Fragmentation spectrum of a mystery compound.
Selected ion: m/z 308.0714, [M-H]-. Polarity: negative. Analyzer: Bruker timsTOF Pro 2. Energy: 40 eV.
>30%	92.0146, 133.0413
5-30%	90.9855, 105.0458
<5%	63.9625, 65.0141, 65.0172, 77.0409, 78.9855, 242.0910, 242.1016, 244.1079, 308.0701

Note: [M-H]- assumed; M = 308.0714 + 1.0073 = 309.0787 Da.
Against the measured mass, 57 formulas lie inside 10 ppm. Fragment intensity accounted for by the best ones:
C13H15N3O4S +1.1 ppm, 99%
C10H16FN3O5S -2.6 ppm, 99%
C8H16ClN7O2S +3.9 ppm, 99%
C11H20NO5PS -4.2 ppm, 98%
Fragment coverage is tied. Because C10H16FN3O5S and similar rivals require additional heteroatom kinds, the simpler C13H15N3O4S is chosen (+1.1 ppm; RDBE 8).
Going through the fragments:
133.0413 C7H5N2O-, loss of C6H9NO3S
105.0458 C6H5N2-, loss of C7H9NO4S
90.9855 C2H3O2S-, loss of C11H11N3O2
63.9625 O2S-, loss of C13H14N3O2
Which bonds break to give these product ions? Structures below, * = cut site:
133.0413 *c1cc(-c2ccco2)[nH]n1
Assigned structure O=C(NCC1CCS(=O)(=O)C1)c1cc(-c2ccco2)[nH]n1; molecular formula C13H15N3O4S.
